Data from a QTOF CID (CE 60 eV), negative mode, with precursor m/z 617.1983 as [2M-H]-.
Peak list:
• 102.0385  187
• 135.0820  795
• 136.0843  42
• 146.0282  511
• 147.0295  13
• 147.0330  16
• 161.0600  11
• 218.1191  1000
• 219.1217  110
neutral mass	309.1035
formula	C15H19NO4S
fragments	218.1191 C13H16NO2-, 146.0282 C5H8NO2S-, 135.0820 C9H11O-, 102.0385 C4H8NS-
groups	carboxylic acid; amide; methoxy; thioether; benzene ring
smiles	c1cc(CC(=O)NC2(C(=O)O)CCSC2)cc(OC)c1C
name	3-[2-(3-methoxy-4-methylphenyl)acetamido]thiolane-3-carboxylic acid
